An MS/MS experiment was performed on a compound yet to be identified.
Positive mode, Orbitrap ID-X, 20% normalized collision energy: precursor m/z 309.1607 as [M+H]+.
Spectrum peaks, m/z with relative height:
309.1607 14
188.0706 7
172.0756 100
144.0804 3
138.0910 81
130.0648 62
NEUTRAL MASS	308.1525
FORMULA	C19H20N2O2
SMILES	O(CC)c1ccccc1NC(=O)CCc1cccc2[nH]ccc12
NAME	N-(2-ETHOXYPHENYL)-3-(1H-INDOL-4-YL)PROPANAMIDE
